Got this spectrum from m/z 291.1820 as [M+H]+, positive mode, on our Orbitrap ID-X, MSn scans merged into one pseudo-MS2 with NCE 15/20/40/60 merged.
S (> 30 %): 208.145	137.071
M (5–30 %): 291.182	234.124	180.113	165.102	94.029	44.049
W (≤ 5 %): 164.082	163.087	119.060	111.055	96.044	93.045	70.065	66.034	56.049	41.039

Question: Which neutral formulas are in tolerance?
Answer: C8H22N10S (-0.8 ppm), C15H22N4O2 (+1.5 ppm), C12H23FN4O3 (-2.4 ppm), C15H30OS2 (+3.2 ppm); 7 CHNOPSFCl formulas within 5 ppm
Question: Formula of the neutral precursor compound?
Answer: C15H22N4O2
Question: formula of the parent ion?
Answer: C15H23N4O2+
Question: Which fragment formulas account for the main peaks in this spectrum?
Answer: 208.145 C11H18N3O+, 165.102 C9H13N2O+, 137.071 C7H9N2O+
Question: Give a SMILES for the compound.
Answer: CCOc1cccc(N2CCN(C(=O)NC3CC3)CC2)n1
